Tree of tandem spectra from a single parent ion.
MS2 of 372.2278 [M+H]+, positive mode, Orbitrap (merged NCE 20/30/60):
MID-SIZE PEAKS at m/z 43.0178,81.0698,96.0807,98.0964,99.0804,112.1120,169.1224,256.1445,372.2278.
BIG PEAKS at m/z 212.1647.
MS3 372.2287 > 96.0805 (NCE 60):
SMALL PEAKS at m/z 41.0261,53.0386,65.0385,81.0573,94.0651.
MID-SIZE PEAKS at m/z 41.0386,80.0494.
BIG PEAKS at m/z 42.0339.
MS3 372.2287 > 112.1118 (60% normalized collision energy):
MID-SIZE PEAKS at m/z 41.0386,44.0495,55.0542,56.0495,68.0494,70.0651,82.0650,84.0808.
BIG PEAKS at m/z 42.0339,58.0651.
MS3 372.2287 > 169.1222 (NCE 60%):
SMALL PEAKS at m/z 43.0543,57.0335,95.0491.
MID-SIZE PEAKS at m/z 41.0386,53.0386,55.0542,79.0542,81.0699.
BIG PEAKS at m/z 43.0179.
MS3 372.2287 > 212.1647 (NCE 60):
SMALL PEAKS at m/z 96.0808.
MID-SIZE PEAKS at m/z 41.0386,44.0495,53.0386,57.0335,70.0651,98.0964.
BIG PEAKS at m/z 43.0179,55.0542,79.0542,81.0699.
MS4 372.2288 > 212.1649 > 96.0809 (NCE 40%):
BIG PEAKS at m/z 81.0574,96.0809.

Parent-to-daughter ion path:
C21H30N3O3+ -(C15H20N2O3)-> C6H10N+
C21H30N3O3+ -(C14H16N2O3)-> C7H14N+
C21H30N3O3+ -(C11H13N3O)-> C10H17O2+
C21H30N3O3+ -(C9H8N2O)-> C12H22NO2+ -(C6H12O2)-> C6H10N+
{"formula": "C21H29N3O3", "smiles": "Cc1ccc(-c2nnc(CN3CCC(OCC4CCCCO4)CC3)o2)cc1"}
